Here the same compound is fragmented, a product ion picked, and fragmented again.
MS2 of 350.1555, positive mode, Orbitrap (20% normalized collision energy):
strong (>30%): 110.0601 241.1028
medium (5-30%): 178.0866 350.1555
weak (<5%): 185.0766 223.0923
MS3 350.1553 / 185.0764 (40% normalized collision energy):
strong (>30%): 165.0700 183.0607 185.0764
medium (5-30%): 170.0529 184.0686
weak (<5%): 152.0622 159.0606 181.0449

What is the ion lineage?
C22H21FNO2+, minus C9H11NO2 gives C13H10F+
- Precursor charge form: [M+H]+
- Which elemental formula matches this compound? C22H20FNO2
- Can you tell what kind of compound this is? Benzene and substituted derivatives / Biphenyls and derivatives
- Molecular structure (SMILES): O=C(CCCc1ccc(-c2ccccc2F)cc1)Nc1ccc(O)cc1
- Exam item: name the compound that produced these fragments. CMPD1
